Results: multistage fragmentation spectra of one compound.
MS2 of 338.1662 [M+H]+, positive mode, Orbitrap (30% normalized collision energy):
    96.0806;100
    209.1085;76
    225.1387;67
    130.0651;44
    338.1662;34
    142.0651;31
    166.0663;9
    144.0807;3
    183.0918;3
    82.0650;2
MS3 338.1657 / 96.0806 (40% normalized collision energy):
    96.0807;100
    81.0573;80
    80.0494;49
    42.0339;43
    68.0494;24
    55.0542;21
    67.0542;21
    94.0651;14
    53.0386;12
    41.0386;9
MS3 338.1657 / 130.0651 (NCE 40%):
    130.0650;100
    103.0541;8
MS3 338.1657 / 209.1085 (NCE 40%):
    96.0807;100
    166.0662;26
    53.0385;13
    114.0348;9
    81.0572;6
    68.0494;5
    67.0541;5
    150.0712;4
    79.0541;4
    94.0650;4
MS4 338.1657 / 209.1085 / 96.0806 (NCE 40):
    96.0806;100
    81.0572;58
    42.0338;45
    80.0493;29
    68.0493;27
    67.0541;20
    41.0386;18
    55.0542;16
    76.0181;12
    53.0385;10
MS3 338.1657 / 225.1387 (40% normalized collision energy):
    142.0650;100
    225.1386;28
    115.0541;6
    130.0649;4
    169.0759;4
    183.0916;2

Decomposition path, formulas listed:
C20H21FN3O+, minus C14H11FN2O gives C6H10N+
C20H21FN3O+, minus C11H13FN2O gives C9H8N+
C20H21FN3O+, minus C9H7N gives C11H14FN2O+, minus C5H4FNO gives C6H10N+
C20H21FN3O+, minus C5H4FNO gives C15H17N2+
MolecularFormula: C20H20FN3O. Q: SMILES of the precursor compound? Fc1ccc(OCC2CCN(Cc3ccnc4ccccc34)C2)nc1.
